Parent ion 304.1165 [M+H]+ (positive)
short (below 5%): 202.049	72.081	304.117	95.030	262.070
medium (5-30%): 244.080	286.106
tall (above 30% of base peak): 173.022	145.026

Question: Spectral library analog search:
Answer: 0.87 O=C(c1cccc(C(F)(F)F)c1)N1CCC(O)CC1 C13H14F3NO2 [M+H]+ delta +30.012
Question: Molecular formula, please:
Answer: C14H16F3NO3
Question: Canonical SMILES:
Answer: CC(C)N(CCC(=O)O)C(=O)c1ccc(C(F)(F)F)cc1
Question: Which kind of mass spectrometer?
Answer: Bruker timsTOF Pro 2
Question: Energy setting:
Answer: stepped 20/40/60 eV
Question: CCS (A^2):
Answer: 166.8
